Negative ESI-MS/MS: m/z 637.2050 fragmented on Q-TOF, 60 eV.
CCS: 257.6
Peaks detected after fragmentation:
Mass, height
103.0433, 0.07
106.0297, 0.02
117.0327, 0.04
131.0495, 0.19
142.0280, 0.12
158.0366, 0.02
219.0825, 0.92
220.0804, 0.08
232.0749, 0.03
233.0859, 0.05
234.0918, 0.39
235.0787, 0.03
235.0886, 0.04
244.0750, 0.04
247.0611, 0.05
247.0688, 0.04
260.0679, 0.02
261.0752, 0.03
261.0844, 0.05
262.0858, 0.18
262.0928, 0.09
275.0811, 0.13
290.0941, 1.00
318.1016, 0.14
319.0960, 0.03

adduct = [2M-H]-
neutral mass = 319.1069
fragments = 318.1016 C17H12N5O2-, 234.0918 C16H12NO-, 142.0280 C9H4NO-, 131.0495 C9H7O-, 103.0433 C7H5N-
formula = C17H13N5O2
groups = amide, benzene ring, furan
smiles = c1(-c2cccc(NC(=O)c3cc4cccc(C)c4o3)c2)nnn[nH]1
